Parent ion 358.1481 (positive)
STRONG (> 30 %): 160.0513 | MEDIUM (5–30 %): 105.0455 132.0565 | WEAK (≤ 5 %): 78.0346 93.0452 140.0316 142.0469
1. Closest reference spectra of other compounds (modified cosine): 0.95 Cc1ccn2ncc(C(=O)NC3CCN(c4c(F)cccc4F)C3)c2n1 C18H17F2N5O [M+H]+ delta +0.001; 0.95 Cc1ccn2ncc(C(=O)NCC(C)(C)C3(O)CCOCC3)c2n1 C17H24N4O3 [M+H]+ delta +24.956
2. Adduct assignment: [M+H]+
3. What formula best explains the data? C18H17F2N5O
4. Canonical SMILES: Fc1cc(F)ccc1N1CCC(NC(=O)c2cnn3ccc(C)nc23)C1
5. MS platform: Bruker timsTOF Pro 2
6. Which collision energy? 60 eV
7. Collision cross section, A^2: 183.1
